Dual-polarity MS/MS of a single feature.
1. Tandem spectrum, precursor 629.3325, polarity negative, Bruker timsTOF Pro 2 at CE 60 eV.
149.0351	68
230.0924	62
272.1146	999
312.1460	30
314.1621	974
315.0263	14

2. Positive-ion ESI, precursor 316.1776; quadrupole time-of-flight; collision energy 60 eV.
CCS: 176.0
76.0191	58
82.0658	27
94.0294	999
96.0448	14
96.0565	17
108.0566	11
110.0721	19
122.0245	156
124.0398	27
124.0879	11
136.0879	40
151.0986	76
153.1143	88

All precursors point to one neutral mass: 315.1699 from 629.3325 as [2M-H]-, 315.1703 from 316.1776 as [M+H]+.
Formula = C16H21N5O2
Fragments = from the [2M-H]- precursor, 314.1621 C16H20N5O2-; 272.1146 C13H14N5O2-; 149.0351 C7H5N2O2-
Smiles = CC(C)n1cnnc1C1CCN(C(=O)c2cncc(O)c2)CC1
